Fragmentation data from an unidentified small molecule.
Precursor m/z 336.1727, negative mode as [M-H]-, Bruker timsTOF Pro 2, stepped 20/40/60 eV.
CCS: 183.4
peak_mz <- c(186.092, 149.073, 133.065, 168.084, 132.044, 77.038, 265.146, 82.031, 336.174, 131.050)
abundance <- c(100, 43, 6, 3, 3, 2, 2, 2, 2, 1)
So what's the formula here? C20H23N3O2
Structure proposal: O=C(CCc1ccccn1)NC(Cc1ccccc1)C(=O)NC1CC1
Which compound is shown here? N-cyclopropyl-3-phenyl-2-[3-(pyridin-2-yl)propanamido]propanamide
